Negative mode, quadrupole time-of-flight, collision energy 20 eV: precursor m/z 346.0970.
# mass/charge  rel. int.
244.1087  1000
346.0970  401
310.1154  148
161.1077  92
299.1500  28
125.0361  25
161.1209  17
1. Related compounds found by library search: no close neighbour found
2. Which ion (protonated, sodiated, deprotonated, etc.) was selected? [M-H]-
3. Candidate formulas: C11H21F3N3O2PS (-0.4 ppm), C17H18ClN3O3 (+1.7 ppm), C13H11F2N9O (-3.4 ppm), C12H18FN5O4S (-6.0 ppm), C13H24Cl2FNO4 (-6.8 ppm); 84 CHNOPSFCl formulas within 10 ppm
4. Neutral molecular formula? C17H18ClN3O3
5. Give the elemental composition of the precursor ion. C17H17ClN3O3-
6. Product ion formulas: 244.1087 C13H14N3O2-; 161.1077 C10H13N2-
7. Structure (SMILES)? c1cccc(N2CCN(C(=O)CNC(=O)c3ccc(Cl)o3)CC2)c1
